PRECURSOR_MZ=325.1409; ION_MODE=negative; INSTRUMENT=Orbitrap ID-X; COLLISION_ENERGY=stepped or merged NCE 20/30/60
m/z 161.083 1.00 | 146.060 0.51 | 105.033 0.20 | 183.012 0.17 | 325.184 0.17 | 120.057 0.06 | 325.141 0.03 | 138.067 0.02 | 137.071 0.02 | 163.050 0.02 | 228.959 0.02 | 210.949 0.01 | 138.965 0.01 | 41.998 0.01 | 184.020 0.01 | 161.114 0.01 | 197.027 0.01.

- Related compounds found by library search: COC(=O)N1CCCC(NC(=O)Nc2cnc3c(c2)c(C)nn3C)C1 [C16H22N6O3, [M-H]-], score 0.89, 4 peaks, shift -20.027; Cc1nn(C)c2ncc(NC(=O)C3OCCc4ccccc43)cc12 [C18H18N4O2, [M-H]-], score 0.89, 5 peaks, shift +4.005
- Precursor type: [M-H]-
- Which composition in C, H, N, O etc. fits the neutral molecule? C16H18N6O2
- Assign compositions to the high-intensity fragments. 161.083 C8H9N4-, 146.060 C7H6N4-, 120.057 C6H6N3-
- Neutral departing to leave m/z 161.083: C8H8N2O2
- Structure, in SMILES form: COc1ncccc1CNC(=O)Nc1cnc2c(c1)c(C)nn2C
